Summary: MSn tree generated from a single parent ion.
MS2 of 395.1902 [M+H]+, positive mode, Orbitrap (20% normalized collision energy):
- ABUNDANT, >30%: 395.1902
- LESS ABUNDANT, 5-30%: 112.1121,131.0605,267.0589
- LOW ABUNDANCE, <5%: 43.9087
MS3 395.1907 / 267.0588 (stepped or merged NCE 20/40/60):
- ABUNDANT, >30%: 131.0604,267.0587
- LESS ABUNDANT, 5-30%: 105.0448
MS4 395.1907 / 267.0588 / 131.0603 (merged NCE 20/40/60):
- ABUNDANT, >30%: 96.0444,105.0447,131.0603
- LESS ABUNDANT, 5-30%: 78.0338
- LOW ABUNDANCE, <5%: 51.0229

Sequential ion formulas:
C22H27N4OS+, minus C7H16N2 gives C15H11N2OS+, minus C7H4OS gives C8H7N2+
Question: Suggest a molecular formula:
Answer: C22H26N4OS
Question: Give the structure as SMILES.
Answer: CN1CCC(CNC(=O)c2ccccc2SCc2cn3ccccc3n2)CC1
